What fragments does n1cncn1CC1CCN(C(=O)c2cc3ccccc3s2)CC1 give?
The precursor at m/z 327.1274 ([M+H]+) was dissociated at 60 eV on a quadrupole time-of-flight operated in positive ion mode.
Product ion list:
133.011/100 (C8H5S+)|161.006/78 (C9H5OS+)|89.039/77
